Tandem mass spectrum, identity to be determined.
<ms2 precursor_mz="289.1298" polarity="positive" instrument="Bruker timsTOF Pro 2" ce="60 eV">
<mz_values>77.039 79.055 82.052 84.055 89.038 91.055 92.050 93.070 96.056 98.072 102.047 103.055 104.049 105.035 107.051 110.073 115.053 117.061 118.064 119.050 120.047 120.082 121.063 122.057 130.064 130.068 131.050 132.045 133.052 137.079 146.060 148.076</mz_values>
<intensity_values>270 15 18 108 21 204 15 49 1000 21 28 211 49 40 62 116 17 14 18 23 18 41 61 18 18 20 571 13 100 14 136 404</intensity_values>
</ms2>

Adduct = [M+H]+
Neutral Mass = 288.1222
Formula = C14H16N4O3
Rdbe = 9
Groups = carboxylic acid; tertiary amine; benzene ring
Smiles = Cc1n[nH]c(CN2CCOc3ccccc3C2C(=O)O)n1
